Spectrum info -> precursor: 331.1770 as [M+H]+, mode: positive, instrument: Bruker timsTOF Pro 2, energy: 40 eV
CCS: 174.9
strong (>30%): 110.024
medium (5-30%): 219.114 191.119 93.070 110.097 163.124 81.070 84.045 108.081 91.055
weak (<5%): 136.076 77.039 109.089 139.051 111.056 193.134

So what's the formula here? C17H22N4O3. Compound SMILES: Cc1conc1C(=O)N1CC2CCCC2(c2nc(C(C)C)no2)C1.
